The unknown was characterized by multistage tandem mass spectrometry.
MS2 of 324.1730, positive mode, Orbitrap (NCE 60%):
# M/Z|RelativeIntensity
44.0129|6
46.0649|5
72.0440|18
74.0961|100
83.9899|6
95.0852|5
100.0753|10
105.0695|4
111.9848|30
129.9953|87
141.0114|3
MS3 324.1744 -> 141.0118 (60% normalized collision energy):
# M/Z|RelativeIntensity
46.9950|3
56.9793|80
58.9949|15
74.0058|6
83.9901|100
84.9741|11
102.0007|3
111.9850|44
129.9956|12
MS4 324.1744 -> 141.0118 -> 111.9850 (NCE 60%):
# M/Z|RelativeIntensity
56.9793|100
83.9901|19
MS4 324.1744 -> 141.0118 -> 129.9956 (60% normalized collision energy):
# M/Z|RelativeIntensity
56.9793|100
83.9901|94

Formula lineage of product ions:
C16H26N3O2S+ -(C11H21NO)-> C5H5N2OS+ -(CH3N)-> C4H2NOS+
{"adduct": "[M+H]+", "formula": "C16H25N3O2S", "smiles": "CCN(CC)C(=O)CCC1CCN(C(=O)c2ccsn2)CC1"}
